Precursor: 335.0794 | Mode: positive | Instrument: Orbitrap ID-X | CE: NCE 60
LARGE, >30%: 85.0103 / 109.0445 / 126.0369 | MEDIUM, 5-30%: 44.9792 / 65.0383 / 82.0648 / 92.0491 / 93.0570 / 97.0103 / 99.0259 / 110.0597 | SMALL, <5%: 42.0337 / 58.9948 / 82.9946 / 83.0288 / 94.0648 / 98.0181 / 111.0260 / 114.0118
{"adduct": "[M+H]+", "formula": "C15H15FN4S2", "smiles": "Cc1ccsc1CNn1cnnc1SCc1ccccc1F"}
